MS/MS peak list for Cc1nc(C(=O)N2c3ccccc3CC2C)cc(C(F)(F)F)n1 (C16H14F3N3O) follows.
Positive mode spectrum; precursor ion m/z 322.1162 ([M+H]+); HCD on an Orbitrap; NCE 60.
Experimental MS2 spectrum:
<pre>
(91.0538, 0.69)
(115.0538, 0.69)
(118.0647, 1.00)
(136.0364, 0.68)
(160.0752, 0.30)
(161.0317, 0.90)
(304.1055, 0.93)
</pre>
